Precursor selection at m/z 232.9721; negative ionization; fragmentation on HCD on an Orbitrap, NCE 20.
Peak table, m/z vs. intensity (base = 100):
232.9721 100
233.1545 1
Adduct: [M-H]-
Neutral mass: 233.9793
From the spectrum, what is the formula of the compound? C10H7BrN2
